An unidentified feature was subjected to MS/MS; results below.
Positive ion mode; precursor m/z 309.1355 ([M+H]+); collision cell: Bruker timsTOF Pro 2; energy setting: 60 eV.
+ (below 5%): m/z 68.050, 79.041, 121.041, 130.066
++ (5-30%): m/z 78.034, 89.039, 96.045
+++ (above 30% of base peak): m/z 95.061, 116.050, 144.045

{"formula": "C17H16N4O2", "smiles": "O=C(CCNC(=O)c1cccc2cc[nH]c12)Nc1ccncc1", "name": "3-[(1H-indol-7-yl)formamido]-N-(pyridin-4-yl)propanamide"}
